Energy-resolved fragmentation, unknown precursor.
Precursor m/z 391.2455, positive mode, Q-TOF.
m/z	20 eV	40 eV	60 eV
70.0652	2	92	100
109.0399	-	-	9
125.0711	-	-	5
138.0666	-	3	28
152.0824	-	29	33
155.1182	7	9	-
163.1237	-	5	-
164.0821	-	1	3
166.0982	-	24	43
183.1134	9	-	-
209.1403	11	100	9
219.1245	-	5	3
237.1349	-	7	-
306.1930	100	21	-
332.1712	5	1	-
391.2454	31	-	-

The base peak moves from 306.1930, C15H24N5O2+, at the lowest energy to 70.0652, C4H8N+, at the highest.
Adduct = [M+H]+
Fragments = 306.1930 C15H24N5O2+, 209.1403 C10H17N4O+, 166.0982 C8H12N3O+, 152.0824 C7H10N3O+, 138.0666 C6H8N3O+, 70.0652 C4H8N+
Formula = C19H30N6O3
Smiles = COc1ccnc(N2CCCN(C(=O)C3CCCN3C(=O)NC(C)C)CC2)n1
